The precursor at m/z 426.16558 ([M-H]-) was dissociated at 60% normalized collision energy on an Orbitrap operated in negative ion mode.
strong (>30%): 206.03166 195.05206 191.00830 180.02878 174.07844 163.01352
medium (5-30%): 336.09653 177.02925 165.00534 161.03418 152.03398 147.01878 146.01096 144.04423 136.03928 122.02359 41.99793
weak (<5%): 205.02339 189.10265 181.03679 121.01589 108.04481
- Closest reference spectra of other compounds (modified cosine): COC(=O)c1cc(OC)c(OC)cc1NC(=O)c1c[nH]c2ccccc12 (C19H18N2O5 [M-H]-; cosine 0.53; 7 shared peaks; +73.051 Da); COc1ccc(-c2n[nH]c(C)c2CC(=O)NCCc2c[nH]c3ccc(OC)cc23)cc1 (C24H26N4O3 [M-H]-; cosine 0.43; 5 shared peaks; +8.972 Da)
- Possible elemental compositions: C15H28ClF2N7OS (-1.0 ppm), C14H29N5O8S (-1.9 ppm), C11H29F3N7O3PS (-3.2 ppm), C22H25N3O6 (-3.5 ppm); 73 CHNOPSFCl formulas within 5 ppm
- Give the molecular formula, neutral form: C22H25N3O6
- Which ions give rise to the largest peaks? 195.05206 C9H9NO4-, 189.10265 C11H13N2O-, 144.04423 C9H6NO-, 41.99793 CNO-
- Which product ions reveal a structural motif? 41.99793 = cyanate
- Structural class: Benzene and substituted derivatives / Benzoic acids and derivatives
- Functional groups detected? ester, methoxy, urea, benzene ring, indole
- Structure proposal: COC(=O)c1cc(OC)c(OC)cc1NC(=O)NCCc1c[nH]c2ccc(OC)cc12
